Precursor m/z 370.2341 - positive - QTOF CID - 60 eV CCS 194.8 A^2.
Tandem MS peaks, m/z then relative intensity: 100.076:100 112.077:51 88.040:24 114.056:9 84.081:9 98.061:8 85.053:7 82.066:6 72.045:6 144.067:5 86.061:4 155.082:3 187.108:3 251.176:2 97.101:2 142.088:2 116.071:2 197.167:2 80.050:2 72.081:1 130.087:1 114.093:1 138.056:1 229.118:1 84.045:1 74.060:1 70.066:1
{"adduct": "[M+H]+", "formula": "C18H31N3O5", "groups": "carboxylic acid, amide, tertiary amine, morpholine", "smiles": "CC(=O)N(CC(=O)O)CC1CN(CC(=O)NC2CCC(C)CC2)CCO1", "name": "2-{N-[(4-{[(4-methylcyclohexyl)carbamoyl]methyl}morpholin-2-yl)methyl]acetamido}acetic acid"}
